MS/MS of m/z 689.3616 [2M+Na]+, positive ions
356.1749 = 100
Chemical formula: C18H24FN3O2. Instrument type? Bruker timsTOF Pro 2. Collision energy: 40 eV. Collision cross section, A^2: 256.3.
